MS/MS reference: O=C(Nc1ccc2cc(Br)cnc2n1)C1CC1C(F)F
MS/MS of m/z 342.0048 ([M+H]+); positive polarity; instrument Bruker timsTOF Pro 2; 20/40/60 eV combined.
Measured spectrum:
- ABUNDANT (> 30 %): 223.982 [C8H7BrN3+],342.005 [C13H11BrF2N3O+]
- LESS ABUNDANT (5–30 %): 71.030 [C4H4F+],91.036 [C4H5F2+],119.031 [C5H5F2O+],145.064,206.956,224.976,273.998 [C12H9BrN3+],294.005,301.993 [C13H9BrN3O+],321.999 [C13H10BrFN3O+]
- LOW ABUNDANCE (≤ 5 %): 118.053,179.945,249.962 [C9H5BrN3O+],262.969 [C10H6BrN3O+]
CCS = 167.8
